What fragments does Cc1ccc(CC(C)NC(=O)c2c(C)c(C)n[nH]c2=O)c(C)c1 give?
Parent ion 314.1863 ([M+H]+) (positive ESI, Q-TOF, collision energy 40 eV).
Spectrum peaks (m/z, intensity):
91.055 5 C7H7+
105.071 3 C8H9+
119.087 100 C9H11+
147.118 7 C11H15+
151.051 10 C7H7N2O2+
Ion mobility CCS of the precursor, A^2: 171.8
